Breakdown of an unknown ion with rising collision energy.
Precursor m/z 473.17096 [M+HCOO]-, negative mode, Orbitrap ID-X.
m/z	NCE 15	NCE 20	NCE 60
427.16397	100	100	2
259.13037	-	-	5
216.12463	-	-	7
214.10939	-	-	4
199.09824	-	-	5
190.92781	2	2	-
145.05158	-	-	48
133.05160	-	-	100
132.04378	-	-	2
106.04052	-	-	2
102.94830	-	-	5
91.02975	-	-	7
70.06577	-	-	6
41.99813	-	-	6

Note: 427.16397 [C21H24ClN6O2-] is the top peak at low CE, replaced by 133.05160 [C6H5N4-] once the energy is high.
Which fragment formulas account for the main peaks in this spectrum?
427.16397 C21H24ClN6O2-, 145.05158 C7H5N4-, 133.05160 C6H5N4-
Neutral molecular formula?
C21H25ClN6O2
Exam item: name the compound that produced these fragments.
capivasertib
Structure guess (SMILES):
NC1(C(=O)NC(CCO)c2ccc(Cl)cc2)CCN(c2ncnc3[nH]ccc23)CC1
